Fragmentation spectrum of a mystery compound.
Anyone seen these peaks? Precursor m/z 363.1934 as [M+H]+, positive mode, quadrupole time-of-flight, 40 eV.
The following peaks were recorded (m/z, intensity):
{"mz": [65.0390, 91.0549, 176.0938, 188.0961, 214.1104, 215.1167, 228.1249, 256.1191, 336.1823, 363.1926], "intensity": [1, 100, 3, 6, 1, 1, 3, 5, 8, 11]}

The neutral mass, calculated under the [M+H]+ assumption, is 363.1934 - 1.0073 = 362.1861 Da.
Of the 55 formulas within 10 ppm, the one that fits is C20H22N6O (+1.7 ppm, RDBE 13).
My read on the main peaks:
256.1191 C13H14N5O+, loss of C7H9N
228.1249 C12H14N5+, loss of C8H9NO
91.0549 C7H7+, loss of C13H16N6O; benzyl/tropylium
These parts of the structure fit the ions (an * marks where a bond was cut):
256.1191 *CC(CNc1ncnc2c1ncn2C1CC1)CC(*)=O
228.1249 *CC(C*)CNc1ncnc2c1ncn2C1CC1
91.0549 *Cc1ccccc1
With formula C20H22N6O, the structure that explains the spectrum is O=C1CC(CNc2ncnc3c2ncn3C2CC2)CN1Cc1ccccc1.
